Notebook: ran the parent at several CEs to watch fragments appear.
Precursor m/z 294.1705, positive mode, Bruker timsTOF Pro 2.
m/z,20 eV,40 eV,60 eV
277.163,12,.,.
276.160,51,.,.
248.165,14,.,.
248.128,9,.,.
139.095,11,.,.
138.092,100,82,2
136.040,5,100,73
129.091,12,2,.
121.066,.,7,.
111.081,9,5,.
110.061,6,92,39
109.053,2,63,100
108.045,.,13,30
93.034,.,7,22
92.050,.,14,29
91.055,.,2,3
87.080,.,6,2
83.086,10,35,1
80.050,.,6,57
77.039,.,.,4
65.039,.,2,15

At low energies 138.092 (C8H12NO+) dominates the spectrum; 109.053 (C6H7NO+) does so at high energies.
Adduct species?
[M+H]+
Major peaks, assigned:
276.160 C16H22NO3+; 248.165 C15H22NO2+; 138.092 C8H12NO+; 136.040 C7H6NO2+; 129.091 C7H13O2+; 110.061 C6H8NO+; 109.053 C6H7NO+; 108.045 C6H6NO+
Give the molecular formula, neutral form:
C16H23NO4
Annotated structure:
CCOc1ccccc1NC(=O)CC(CC)(CC)C(=O)O
